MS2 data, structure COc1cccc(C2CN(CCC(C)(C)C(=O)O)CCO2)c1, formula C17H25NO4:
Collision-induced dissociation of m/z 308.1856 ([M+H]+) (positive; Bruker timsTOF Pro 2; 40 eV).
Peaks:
mz=72.0456 height=5 ann=C3H6NO+
mz=87.0819 height=8 ann=C5H11O+
mz=91.0548 height=5 ann=C7H7+
mz=105.0708 height=5 ann=C8H9+
mz=115.0761 height=100 ann=C6H11O2+
mz=118.0662 height=7 ann=C8H8N+
mz=121.0655 height=11 ann=C8H9O+
mz=123.0813 height=7 ann=C8H11O+
mz=134.0607 height=4 ann=C8H8NO+
mz=135.0810 height=9 ann=C9H11O+
mz=140.1078 height=6 ann=C8H14NO+
mz=144.0577 height=10 ann=C10H8O+
mz=146.0609 height=4 ann=C9H8NO+
mz=148.0772 height=5 ann=C9H10NO+
mz=149.0844 height=20 ann=C9H11NO+
mz=150.0916 height=11 ann=C9H12NO+
mz=161.0838 height=6 ann=C10H11NO+
mz=162.0918 height=8 ann=C10H12NO+
mz=176.1082 height=5 ann=C11H14NO+
mz=194.1187 height=34 ann=C11H16NO2+
Collision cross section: 177.5
